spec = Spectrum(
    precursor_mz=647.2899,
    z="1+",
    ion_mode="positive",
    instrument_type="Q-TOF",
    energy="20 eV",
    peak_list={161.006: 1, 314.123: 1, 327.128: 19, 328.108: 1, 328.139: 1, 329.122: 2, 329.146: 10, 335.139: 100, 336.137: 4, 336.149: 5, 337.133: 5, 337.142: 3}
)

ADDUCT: [2M+Na]+
NEUTRAL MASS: 312.1508
FORMULA: C15H24N2O3S
PRECURSOR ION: C30H48N4NaO6S2+
